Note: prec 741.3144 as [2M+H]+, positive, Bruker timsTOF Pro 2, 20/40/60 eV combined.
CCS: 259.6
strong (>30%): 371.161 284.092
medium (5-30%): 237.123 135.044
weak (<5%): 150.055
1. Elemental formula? C20H22N2O5
2. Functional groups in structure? amide; methoxy; benzene ring; morpholine; furan
3. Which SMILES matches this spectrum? COc1ccc(C(=O)N2CCOCC2)cc1NC(=O)C1CC1c1ccco1
